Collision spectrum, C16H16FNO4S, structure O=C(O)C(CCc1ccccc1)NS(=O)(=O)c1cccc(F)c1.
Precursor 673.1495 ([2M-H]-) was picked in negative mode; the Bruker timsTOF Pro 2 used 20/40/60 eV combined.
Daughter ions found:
110.0389 140
158.9915 397
174.0017 292
336.0714 999
